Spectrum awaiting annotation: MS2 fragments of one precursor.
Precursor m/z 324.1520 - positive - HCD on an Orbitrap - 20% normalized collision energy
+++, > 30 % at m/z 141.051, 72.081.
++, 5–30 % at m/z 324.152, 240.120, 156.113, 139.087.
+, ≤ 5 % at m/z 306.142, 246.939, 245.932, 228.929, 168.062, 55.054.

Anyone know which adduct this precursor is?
[M+H]+
Neutral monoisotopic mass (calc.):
323.1445
Parent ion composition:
C16H20F2N3O2+
Dominant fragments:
240.120 C13H16F2NO+; 156.113 C7H14N3O+; 141.051 C8H7F2+; 139.087 C7H11N2O+; 72.081 C4H10N+
Give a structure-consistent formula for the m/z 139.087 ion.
C7H11N2O+
What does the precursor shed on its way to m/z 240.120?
C3H4N2O
Composition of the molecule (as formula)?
C16H19F2N3O2
Anyone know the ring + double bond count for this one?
8
Substructures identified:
amide; benzene ring; aryl fluoride
Tentative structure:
Cc1noc(C(NC(=O)C(C)c2c(F)cccc2F)C(C)C)n1
